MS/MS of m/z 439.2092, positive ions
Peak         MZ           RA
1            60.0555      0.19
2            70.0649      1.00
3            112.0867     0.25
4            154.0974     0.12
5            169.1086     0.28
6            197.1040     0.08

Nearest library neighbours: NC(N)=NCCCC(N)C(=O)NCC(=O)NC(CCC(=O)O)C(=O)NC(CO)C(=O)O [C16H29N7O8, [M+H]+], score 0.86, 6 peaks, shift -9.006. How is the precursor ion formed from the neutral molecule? [M+Na]+. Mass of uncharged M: 416.2199. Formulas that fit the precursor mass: C24H32O6 (+0.2 ppm), C11H33N10O3PS (+1.0 ppm), C10H26F6N10O (+1.1 ppm), C19H33ClN4O4 (+2.3 ppm), C19H32F4O5 (+3.3 ppm); 48 CHNOPSFCl formulas within 5 ppm. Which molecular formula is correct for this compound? C24H32O6. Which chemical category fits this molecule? Tannins / Hydrolyzable tannins. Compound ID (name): schisandrin A. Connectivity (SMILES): COc1cc2c(c(OC)c1OC)-c1c(cc(OC)c(OC)c1OC)CC(C)C(C)C2. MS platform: Orbitrap ID-X. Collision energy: NCE 60.
